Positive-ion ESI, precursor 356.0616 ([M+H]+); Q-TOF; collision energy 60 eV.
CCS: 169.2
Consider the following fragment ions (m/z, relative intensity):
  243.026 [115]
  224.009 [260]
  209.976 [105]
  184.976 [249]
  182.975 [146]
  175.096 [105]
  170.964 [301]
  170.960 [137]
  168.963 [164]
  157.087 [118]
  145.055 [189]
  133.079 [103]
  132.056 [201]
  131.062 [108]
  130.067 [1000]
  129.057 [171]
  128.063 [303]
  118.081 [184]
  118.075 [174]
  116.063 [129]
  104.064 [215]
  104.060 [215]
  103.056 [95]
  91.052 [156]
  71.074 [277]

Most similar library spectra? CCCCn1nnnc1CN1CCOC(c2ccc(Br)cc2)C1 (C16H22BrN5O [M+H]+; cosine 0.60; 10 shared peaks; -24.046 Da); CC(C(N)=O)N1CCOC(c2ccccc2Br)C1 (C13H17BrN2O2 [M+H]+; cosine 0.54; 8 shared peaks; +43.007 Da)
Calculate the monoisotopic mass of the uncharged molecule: 355.0532
Predicted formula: C14H18BrN3O3
What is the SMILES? NC(=O)NC(=O)CCN1CCOC(c2cccc(Br)c2)C1
